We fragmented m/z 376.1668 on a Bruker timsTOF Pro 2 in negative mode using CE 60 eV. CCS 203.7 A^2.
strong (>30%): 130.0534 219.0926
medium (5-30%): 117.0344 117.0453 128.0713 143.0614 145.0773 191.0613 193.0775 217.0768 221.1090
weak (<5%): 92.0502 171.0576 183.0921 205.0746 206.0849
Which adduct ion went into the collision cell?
[M-H]-
Formula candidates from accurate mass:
C22H23N3O3 (+0.4 ppm), C13H29ClFN3O6 (+3.1 ppm), C13H30F2N3O3PS (+7.2 ppm), C23H21F2N3 (+9.9 ppm); 72 CHNOPSFCl formulas within 10 ppm
From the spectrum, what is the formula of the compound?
C22H23N3O3
Formula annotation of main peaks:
221.1090 C15H13N2-; 219.0926 C15H11N2-; 193.0775 C13H9N2-; 191.0613 C13H7N2-; 145.0773 C9H9N2-; 130.0534 C8H6N2-; 128.0713 C6H10NO2-; 117.0453 C7H5N2-
Q: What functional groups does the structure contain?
carboxylic acid, amide, benzene ring, pyrrolidine, imidazole
SMILES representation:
CC1(C(=O)O)CCN(C(=O)CCc2nc3ccccc3n2-c2ccccc2)C1
Structure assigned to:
3-methyl-1-[3-(1-phenyl-1H-1,3-benzodiazol-2-yl)propanoyl]pyrrolidine-3-carboxylic acid
